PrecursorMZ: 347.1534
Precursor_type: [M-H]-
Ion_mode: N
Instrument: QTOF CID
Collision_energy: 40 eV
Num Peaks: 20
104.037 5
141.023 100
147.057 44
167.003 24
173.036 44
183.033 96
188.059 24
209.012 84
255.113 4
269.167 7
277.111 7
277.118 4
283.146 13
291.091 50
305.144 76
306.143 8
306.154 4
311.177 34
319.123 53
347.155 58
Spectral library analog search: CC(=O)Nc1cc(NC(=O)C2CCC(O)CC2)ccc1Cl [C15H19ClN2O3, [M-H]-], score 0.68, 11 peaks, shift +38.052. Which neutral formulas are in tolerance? C11H27Cl2FN6O (-0.2 ppm), C19H25ClN2O2 (+0.6 ppm), C17H30ClO3P (-4.1 ppm), C20H20N4O2 (+5.9 ppm), C17H24ClF3N2 (+7.7 ppm); 58 CHNOPSFCl formulas within 10 ppm. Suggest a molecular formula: C19H25ClN2O2. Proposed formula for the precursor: C19H24ClN2O2-. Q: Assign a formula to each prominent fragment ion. 209.012 C9H6ClN2O2-; 183.033 C8H8ClN2O-; 141.023 C6H6ClN2-. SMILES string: CC(=O)Nc1cc(NC(=O)CC(C2CCC2)C2CCC2)ccc1Cl. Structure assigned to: N-(4-chloro-3-acetamidophenyl)-3,3-dicyclobutylpropanamide.
